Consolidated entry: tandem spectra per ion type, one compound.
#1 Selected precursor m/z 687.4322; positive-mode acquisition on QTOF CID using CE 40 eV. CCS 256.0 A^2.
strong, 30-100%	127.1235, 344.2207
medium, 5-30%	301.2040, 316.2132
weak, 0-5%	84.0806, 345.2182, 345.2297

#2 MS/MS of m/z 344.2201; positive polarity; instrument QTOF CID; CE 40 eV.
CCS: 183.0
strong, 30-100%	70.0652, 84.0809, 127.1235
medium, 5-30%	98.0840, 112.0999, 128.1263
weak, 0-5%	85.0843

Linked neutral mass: 343.2125 from 687.4322 as [2M+H]+, 343.2128 from 344.2201 as [M+H]+
Proposed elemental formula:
C17H25N7O
Which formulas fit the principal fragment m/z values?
from the [2M+H]+ precursor, 344.2207 C17H26N7O+, 127.1235 C7H15N2+
Identify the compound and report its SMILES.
Cc1ccc(NC(=O)C(C)N2CCN(C)CC2)cc1-n1nnnc1C
